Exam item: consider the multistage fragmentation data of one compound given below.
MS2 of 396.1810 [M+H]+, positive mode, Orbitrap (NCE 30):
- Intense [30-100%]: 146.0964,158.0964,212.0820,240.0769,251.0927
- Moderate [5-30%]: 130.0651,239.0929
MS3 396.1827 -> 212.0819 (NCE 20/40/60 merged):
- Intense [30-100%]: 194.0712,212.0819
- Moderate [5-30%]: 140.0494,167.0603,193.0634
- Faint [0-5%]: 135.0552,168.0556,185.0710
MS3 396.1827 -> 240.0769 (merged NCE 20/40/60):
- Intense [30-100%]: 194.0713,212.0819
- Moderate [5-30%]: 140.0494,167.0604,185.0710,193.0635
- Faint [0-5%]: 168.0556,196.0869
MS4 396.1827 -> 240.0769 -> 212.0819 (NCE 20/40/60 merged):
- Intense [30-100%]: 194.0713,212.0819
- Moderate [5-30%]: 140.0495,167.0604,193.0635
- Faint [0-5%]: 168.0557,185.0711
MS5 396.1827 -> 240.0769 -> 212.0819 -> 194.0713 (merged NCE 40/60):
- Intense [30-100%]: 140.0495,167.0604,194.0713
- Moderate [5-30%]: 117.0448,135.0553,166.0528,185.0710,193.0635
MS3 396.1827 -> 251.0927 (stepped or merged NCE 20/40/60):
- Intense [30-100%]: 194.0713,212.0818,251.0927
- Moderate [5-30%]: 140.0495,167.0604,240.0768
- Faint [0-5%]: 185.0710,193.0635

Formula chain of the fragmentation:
C24H22N5O+ -(C12H12N2)-> C12H10N3O+
C24H22N5O+ -(C10H11N)-> C14H11N4O+
Top-ranked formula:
C24H21N5O
Can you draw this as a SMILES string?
O=C(c1cc(-c2cnc3[nH]ccc3c2)ccn1)N1CC2(CCC2)C1c1cccnc1
